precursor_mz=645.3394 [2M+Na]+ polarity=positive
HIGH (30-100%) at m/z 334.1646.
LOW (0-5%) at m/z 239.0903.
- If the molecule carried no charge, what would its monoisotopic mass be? 311.1746
- Candidate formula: C17H21N5O
- Note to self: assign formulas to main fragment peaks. 334.1646 C17H21N5NaO+
- Translate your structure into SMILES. c1cc(-c2noc(C34CCC3CNC4)n2)ncc1N1CCCC1
- MS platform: Bruker timsTOF Pro 2
- Collision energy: 40 eV
- Collision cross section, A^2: 260.5
